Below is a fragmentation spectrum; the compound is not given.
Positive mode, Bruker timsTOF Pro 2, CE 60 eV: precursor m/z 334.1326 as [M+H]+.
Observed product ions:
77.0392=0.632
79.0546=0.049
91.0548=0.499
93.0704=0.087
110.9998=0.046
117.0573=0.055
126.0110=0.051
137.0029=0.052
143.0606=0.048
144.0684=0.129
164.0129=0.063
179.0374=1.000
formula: C17H20ClN3O2
name: N-[(5-chloro-1-methyl-1H-1,3-benzodiazol-2-yl)methyl]-6-oxaspiro[2.5]octane-1-carboxamide
smiles: Cn1c(CNC(=O)C2CC23CCOCC3)nc2cc(Cl)ccc21
